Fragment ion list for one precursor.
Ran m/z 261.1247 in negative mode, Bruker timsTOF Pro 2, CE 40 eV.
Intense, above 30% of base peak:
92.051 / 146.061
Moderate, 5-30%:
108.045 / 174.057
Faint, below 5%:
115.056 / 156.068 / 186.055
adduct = [M-H]-
neutral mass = 262.1317
precursor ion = C14H17N2O3-
fragments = 146.061 C9H8NO-, 108.045 C6H6NO-, 92.051 C6H6N-
formula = C14H18N2O3
rdbe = 7
groups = amide, lactam, methoxy, benzene ring
smiles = COCCN1CC(C(=O)Nc2ccccc2)CC1=O
